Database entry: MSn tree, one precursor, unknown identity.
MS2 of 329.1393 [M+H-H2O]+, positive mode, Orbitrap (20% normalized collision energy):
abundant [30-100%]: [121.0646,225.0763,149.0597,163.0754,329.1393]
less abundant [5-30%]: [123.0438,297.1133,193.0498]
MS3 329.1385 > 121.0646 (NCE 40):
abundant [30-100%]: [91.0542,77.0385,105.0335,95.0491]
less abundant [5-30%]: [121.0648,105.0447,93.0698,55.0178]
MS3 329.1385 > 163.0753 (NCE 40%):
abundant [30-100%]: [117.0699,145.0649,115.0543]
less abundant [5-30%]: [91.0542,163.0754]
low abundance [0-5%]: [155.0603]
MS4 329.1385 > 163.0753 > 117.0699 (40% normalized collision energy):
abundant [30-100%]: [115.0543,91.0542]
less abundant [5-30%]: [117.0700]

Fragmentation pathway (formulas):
C19H21O5+ -(C11H12O4)-> C8H9O+
C19H21O5+ -(C9H10O3)-> C10H11O2+ -(CH2O2)-> C9H9+
Question: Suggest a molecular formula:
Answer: C19H22O6
Question: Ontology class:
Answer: Diarylheptanoids / Linear diarylheptanoids
Question: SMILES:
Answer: O=C(CCc1ccc(O)c(O)c1)CCC(O)Cc1ccc(O)c(O)c1
